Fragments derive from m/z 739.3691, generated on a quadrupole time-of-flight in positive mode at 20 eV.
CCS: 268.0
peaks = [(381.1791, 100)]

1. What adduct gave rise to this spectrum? [2M+Na]+
2. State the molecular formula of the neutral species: C20H26N2O4
